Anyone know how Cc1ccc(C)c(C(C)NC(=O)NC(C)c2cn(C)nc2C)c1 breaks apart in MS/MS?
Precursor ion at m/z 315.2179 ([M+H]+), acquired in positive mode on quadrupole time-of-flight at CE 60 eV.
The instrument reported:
70.0300 4 C3H4NO+
77.0393 3 C6H5+
79.0554 3
80.0504 7 C5H6N+
81.0583 3
82.0667 17
83.0620 3 C4H7N2+
91.0554 6 C7H7+
95.0616 5 C5H7N2+
97.0773 50 C5H9N2+
105.0710 13 C8H9+
107.0611 3 C6H7N2+
108.0695 6 C6H8N2+
115.0554 5 C9H7+
117.0708 6 C9H9+
118.0784 3 C9H10+
123.0926 100 C7H11N2+
131.0863 5 C10H11+
133.1017 10 C10H13+
166.0982 4 C8H12N3O+
